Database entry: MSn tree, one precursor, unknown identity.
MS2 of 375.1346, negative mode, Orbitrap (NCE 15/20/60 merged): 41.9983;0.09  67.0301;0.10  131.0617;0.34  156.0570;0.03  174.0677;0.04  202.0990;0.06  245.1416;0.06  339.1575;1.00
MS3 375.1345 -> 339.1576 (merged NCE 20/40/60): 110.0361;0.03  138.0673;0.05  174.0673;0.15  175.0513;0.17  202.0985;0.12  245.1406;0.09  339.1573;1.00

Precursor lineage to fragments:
C17H20ClN6O2- -(ClH)-> C17H19N6O2-
ADDUCT	[M+Cl]-
FORMULA	C17H20N6O2
SMILES	CCN(CCNC(=O)c1ccn[nH]1)C(=O)c1cc(C)cc2cn[nH]c12
